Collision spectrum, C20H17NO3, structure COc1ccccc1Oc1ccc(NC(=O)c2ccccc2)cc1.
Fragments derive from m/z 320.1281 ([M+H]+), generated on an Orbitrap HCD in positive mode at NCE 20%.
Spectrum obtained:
Moderate: [95.0487 222.0697]
Intense: [123.0436 320.1275]
